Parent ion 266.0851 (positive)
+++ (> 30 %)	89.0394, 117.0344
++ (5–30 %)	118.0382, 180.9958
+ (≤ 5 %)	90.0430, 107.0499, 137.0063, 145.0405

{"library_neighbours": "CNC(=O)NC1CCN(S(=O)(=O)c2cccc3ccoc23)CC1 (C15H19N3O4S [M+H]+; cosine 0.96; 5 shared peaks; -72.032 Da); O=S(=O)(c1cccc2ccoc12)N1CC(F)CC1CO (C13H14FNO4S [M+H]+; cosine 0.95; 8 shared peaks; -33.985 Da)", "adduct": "[M+H]+", "formula": "C13H15NO3S", "smiles": "CCC1CN(S(=O)(=O)c2cccc3ccoc23)C1", "instrument": "Bruker timsTOF Pro 2", "collision_energy": "40 eV", "ccs": "154.6"}
